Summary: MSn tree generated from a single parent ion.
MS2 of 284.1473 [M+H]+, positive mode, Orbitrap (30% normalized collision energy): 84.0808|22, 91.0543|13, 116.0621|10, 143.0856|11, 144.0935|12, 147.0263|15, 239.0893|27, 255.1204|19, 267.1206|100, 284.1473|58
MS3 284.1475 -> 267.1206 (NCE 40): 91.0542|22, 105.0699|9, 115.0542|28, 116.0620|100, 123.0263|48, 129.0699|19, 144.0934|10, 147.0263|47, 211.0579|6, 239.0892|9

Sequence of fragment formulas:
C18H22NS+ -(H3N)-> C18H19S+
1. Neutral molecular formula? C18H21NS
2. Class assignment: Phenylpiperidines
3. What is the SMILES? Cc1ccc(Sc2ccccc2C2CCNCC2)cc1
4. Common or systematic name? Tedatioxetine
